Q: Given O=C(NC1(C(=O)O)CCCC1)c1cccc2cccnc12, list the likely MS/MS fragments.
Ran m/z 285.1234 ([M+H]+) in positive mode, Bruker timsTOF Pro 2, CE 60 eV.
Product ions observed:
  75.0230:0.03 (C6H3+)
  77.0386:0.08 (C6H5+)
  101.0386:0.23
  102.0339:0.04 (C7H4N+)
  128.0499:1.00 (C9H6N+)
  155.0608:0.05 (C10H7N2+)
  156.0447:0.16 (C10H6NO+)
CCS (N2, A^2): 165.7
